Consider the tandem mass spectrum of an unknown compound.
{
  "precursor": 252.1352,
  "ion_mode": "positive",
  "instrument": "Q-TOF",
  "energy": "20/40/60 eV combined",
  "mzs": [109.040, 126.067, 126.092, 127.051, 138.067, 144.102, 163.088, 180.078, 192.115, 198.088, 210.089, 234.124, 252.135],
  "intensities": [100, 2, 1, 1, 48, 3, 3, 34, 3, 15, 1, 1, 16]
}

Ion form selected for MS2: [M+H]+. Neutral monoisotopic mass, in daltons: 251.1270. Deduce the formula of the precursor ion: C12H18N3O3+. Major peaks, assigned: 198.088 C8H12N3O3+; 192.115 C10H14N3O+; 180.078 C8H10N3O2+; 138.067 C6H8N3O+; 109.040 C5H5N2O+. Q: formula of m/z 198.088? C8H12N3O3+. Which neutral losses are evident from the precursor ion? C2H4O2 (acetic acid) to 192.115. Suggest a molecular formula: C12H17N3O3. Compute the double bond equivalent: 6. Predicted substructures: carboxylic acid; amide; pyrazole. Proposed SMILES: Cc1cc(C(=O)N(CCC(=O)O)CC2CC2)n[nH]1.
